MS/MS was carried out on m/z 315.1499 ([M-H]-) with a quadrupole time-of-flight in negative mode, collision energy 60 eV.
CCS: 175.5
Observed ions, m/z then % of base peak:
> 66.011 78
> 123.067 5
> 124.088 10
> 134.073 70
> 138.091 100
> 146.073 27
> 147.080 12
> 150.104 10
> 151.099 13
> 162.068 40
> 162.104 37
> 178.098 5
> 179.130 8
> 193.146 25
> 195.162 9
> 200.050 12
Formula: C13H24N4O3S
Smiles: CC(C)CNC(=O)C(C)S(=O)(=O)c1nc(C(C)(C)C)n[nH]1
